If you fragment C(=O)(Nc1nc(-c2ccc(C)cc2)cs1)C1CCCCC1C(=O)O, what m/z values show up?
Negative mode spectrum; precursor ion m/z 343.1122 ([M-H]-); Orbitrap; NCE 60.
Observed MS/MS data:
109.065   100
189.048   74
153.055   59
71.991   32
57.975   21
